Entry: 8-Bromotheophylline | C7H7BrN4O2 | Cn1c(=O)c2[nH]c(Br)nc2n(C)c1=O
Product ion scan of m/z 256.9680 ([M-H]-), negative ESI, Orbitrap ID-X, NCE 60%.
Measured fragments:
64.006 ; intensité 59
78.009 ; intensité 35
78.918 ; intensité 1000 = Br-
106.004 ; intensité 23
163.025 ; intensité 45 = C6H3N4O2-
171.951 ; intensité 133
199.945 ; intensité 326
212.917 ; intensité 23 = C5BrN3O2-
212.941 ; intensité 43 = C5H2BrN4O-
241.943 ; intensité 268 = C6H3BrN4O2-
256.967 ; intensité 50 = C7H6BrN4O2-
